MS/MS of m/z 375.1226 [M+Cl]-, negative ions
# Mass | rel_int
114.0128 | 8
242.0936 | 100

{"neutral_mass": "340.1535", "candidate_formulas": "C18H20N4O3 (-1.0 ppm), C17H28Cl2F2 (-1.2 ppm), C13H21ClN8O (+1.5 ppm), C11H20N10OS (-3.0 ppm); 26 CHNOPSFCl formulas within 5 ppm", "formula": "C18H20N4O3", "smiles": "N(Cc1nc(-c2cccn2CC)no1)C(=O)Cc1ccc(OC)cc1", "instrument": "Orbitrap ID-X", "collision_energy": "NCE 60"}
